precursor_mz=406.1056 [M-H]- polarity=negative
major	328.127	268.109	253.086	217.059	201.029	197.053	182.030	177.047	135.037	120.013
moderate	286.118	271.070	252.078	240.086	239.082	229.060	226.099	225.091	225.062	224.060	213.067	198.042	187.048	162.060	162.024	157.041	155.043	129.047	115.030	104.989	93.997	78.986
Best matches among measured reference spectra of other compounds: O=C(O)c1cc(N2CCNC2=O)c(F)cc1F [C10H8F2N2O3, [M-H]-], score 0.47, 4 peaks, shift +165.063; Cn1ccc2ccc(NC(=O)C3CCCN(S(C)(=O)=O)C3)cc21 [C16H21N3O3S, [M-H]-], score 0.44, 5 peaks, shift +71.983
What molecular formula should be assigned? C16H20F3N3O4S
Output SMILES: C(F)(F)(F)c1cc(NC(C)=O)ccc1NC(=O)C1CCCN(S(C)(=O)=O)C1
Instrument: Bruker timsTOF Pro 2
Energy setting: 60 eV
Collision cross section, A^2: 189.6
